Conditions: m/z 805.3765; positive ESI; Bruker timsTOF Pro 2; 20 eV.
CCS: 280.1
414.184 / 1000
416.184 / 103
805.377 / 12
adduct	[2M+Na]+
formula	C20H29N3O3S
